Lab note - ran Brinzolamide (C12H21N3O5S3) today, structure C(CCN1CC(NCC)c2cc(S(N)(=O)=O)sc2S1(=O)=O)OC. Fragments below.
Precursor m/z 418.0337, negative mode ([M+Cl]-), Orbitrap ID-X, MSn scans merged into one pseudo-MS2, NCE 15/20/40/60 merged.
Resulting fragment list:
77.965	621	NO2S-
80.980	24	C4HS-
154.033	22
217.010	34	C7H9N2O2S2-
382.055	999	C12H20N3O5S3-
